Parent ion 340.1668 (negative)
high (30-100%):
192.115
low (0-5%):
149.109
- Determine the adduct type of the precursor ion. [M-H]-
- Possible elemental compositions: C19H23N3O3 (+0.4 ppm), C11H28ClN7OS (-7.0 ppm), C15H19N9O (+8.3 ppm); 42 CHNOPSFCl formulas within 10 ppm
- MolecularFormula: C19H23N3O3
- Identify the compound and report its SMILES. C1CCCCC1n1cc(C(=O)NCC(C(=O)O)c2ccccc2)cn1
- Instrument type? Bruker timsTOF Pro 2
- Collision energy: stepped 20/40/60 eV
- Collision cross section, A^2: 198.4
